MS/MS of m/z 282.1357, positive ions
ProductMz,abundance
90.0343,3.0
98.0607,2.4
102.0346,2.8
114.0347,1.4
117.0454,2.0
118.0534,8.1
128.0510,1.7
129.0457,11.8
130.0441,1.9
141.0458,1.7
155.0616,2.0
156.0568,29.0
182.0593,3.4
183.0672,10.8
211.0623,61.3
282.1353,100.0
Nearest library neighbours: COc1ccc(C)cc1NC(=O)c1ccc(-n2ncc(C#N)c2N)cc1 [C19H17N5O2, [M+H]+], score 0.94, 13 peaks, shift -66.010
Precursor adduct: [M+H]+
Neutral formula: C15H15N5O
What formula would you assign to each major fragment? 211.0623 C11H7N4O+, 183.0672 C10H7N4+, 156.0568 C9H6N3+
Annotation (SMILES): N#Cc1cnn(-c2ccc(C(=O)N3CCCC3)cc2)c1N
What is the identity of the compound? 5-amino-1-[4-(pyrrolidine-1-carbonyl)phenyl]-1H-pyrazole-4-carbonitrile
Which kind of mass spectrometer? Bruker timsTOF Pro 2
Collision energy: stepped 20/40/60 eV
Collision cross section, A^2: 173.9
